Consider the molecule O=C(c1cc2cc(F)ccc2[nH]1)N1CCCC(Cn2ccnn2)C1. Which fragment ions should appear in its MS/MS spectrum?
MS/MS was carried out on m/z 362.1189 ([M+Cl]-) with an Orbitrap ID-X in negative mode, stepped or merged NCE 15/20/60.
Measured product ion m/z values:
abundant, 30-100%:
326.1423 [C17H17FN5O-]
less abundant, 5-30%:
68.0249 [C2H2N3-] / 134.0405 [C8H5FN-]
low abundance, 0-5%:
133.0327 [C8H4FN-] / 147.0484 / 257.1089 [C15H14FN2O-] / 362.1186
